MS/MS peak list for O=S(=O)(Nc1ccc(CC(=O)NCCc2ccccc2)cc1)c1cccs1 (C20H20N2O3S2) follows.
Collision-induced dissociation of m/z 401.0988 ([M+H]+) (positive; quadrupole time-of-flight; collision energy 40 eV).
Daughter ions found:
<pre>
105.070/100
252.015/31
106.066/25
146.957/23
122.097/6
168.012/5
79.054/5
</pre>
Collision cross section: 196.1
